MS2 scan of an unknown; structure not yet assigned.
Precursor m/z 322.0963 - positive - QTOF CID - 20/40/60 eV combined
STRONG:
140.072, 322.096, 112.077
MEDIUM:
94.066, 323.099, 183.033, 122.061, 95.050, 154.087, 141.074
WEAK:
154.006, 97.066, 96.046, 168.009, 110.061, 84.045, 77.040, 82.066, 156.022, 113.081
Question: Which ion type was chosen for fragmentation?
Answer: [M+H]+
Question: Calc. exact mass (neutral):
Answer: 321.0880
Question: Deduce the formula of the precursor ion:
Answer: C15H17ClN3O3+
Question: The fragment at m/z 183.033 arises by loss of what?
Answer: C7H9NO2
Question: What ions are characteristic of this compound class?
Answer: 77.040 = phenyl
Question: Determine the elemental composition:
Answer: C15H16ClN3O3
Question: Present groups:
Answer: lactam; methoxy; benzene ring; aryl chloride
Question: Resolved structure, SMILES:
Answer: COc1c(Cl)cccc1-c1noc(CCC2CCC(=O)N2)n1
